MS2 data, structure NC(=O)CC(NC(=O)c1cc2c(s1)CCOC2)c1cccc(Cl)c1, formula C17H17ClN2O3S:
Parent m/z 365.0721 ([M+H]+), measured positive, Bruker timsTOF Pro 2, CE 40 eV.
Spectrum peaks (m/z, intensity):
**+++, above 30% of base peak** 137.008 [C7H5OS+],167.017 [C8H7O2S+]
**++, 5-30%** 165.011 [C9H6ClO+]
**+, below 5%** 109.011 [C6H5S+],140.027 [C7H7ClN+],184.044 [C8H10NO2S+]
Ion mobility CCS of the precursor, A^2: 190.0
